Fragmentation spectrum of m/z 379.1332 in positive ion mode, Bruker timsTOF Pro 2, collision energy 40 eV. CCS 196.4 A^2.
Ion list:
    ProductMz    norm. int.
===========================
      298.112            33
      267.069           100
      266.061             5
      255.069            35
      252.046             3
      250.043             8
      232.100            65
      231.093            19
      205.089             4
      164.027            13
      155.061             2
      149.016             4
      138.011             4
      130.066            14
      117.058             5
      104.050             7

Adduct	[M+H]+
Formula	C21H19ClN4O
Smiles	C#CCNC(=O)N(C)Cc1cn(-c2ccccc2)nc1-c1ccc(Cl)cc1
Name	1-{[3-(4-chlorophenyl)-1-phenyl-1H-pyrazol-4-yl]methyl}-1-methyl-3-(prop-2-yn-1-yl)urea
